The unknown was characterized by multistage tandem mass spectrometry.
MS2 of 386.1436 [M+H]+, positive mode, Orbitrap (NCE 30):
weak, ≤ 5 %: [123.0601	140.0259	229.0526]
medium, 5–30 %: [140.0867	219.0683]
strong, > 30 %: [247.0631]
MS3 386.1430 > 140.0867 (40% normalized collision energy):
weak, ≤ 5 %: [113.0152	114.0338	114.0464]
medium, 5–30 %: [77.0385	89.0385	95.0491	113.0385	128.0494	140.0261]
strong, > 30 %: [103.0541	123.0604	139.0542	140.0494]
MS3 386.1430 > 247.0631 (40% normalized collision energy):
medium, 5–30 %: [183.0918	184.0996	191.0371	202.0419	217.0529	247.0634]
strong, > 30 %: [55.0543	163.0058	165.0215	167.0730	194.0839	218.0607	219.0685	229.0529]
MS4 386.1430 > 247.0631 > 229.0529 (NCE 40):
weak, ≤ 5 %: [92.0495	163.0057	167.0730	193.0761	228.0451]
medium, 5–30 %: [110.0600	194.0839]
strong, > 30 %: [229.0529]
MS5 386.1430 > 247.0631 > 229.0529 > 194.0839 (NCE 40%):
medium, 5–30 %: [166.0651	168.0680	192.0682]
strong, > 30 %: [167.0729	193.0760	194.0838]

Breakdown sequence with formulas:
C21H22ClFN3O+ -(C13H11ClN2O)-> C8H11FN+
C21H22ClFN3O+ -(C8H10FN)-> C13H12ClN2O+ -(H2O)-> C13H10ClN2+ -(Cl)-> C13H10N2+
1. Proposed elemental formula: C21H21ClFN3O
2. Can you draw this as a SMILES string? C(#N)c1cc(Cl)ccc1N1CCC(C(=O)NCCc2ccccc2F)CC1
